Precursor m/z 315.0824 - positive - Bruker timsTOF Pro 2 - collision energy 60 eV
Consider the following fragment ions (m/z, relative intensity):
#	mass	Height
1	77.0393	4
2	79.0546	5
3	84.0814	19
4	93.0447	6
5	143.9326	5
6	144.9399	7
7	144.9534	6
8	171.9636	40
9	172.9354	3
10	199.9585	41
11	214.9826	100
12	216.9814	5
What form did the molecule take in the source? [M+H]+
Write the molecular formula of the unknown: C12H19BrN4O
Propose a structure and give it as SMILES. O=C(c1[nH]nc(C(C)C)c1Br)N1CCCC(N)C1
